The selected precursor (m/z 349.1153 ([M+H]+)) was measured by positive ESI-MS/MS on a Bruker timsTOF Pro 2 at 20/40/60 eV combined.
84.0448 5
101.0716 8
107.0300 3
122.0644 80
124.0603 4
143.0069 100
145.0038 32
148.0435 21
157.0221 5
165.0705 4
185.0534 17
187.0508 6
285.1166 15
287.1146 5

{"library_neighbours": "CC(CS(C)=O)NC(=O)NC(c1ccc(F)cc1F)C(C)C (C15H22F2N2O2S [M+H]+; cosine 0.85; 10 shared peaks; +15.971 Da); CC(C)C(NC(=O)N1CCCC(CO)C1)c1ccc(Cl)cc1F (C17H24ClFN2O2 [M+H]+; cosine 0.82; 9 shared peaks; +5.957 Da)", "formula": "C15H22ClFN2O2S", "fragments": "285.1166 C14H19ClFN2O+, 185.0534 C10H11ClF+, 148.0435 C5H10NO2S+, 122.0644 C4H12NOS+, 107.0300 C7H4F+, 101.0716 C4H9N2O+, 84.0448 C4H6NO+", "smiles": "CC(C)C(NC(=O)NCC(C)S(C)=O)c1ccc(Cl)cc1F", "name": "1-[1-(4-chloro-2-fluorophenyl)-2-methylpropyl]-3-(2-methanesulfinylpropyl)urea"}
